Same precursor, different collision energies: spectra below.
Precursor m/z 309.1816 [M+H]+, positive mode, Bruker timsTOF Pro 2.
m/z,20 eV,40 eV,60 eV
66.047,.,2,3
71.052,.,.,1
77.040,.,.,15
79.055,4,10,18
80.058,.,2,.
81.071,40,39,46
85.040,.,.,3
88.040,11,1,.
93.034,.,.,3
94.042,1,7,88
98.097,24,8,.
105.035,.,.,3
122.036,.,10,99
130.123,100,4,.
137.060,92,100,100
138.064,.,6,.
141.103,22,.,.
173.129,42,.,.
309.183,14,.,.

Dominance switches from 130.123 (C7H16NO+) to 137.060 (C8H9O2+) across the collision energy range.
FRAGMENTS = 173.129 C8H17N2O2+, 141.103 C7H13N2O+, 137.060 C8H9O2+, 130.123 C7H16NO+, 122.036 C7H6O2+, 98.097 C6H12N+, 94.042 C6H6O+, 81.071 C6H9+
FORMULA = C16H24N2O4
SMILES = COCC1(CNC(=O)NCc2ccc(O)c(OC)c2)CCC1
